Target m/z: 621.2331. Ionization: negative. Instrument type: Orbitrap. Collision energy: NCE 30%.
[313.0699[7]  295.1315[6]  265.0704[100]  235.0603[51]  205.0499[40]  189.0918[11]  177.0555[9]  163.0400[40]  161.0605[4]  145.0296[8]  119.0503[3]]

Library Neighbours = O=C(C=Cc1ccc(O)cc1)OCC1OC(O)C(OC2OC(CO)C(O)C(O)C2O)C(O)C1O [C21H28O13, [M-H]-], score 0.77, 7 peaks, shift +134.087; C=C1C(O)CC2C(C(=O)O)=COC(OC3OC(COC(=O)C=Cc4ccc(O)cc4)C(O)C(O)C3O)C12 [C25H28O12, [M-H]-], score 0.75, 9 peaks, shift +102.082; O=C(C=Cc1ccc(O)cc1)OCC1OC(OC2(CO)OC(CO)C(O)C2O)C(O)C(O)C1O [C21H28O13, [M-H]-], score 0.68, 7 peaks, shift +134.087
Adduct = [M-H]-
Formula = C34H38O11
Fragments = 313.0699 C17H13O6-, 265.0704 C13H13O6-, 235.0603 C12H11O5-, 205.0499 C11H9O4-, 189.0918 C12H13O2-, 177.0555 C10H9O3-, 163.0400 C9H7O3-, 145.0296 C9H5O2-
Smiles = c1cc(C=CC(=O)OCC2OC(OC(CCc3ccc(O)cc3)CC(=O)CCc3ccc(O)cc3)C(O)C(O)C2O)ccc1O
